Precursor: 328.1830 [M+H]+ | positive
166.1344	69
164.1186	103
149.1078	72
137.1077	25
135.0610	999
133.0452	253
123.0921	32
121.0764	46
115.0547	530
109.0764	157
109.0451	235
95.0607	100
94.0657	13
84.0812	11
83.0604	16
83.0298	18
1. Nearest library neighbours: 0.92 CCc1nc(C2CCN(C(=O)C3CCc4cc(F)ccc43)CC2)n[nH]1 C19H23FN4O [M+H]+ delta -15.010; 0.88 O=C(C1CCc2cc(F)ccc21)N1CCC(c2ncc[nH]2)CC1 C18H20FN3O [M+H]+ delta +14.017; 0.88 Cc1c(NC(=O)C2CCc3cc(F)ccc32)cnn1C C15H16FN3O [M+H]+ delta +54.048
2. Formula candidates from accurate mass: C18H27ClFNO (-2.4 ppm), C19H22FN3O (+3.2 ppm), C14H22F5N3 (+7.1 ppm), C16H26FN3OS (-7.1 ppm); 29 CHNOPSFCl formulas within 10 ppm
3. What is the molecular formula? C19H22FN3O
4. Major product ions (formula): 135.0610 C9H8F+, 133.0452 C9H6F+, 115.0547 C9H7+
5. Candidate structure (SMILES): Cc1cc(C2CCN(C(=O)C3CCc4cc(F)ccc43)CC2)[nH]n1
6. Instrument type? Bruker timsTOF Pro 2
7. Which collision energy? 60 eV
8. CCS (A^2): 178.5
